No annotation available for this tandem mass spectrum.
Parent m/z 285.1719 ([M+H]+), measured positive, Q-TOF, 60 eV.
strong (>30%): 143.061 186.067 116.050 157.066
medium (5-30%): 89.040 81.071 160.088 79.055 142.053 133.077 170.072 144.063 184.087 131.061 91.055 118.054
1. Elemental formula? C16H20N4O
2. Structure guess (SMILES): Cc1cccc2ncnc(NC3CCCCC3C(N)=O)c12
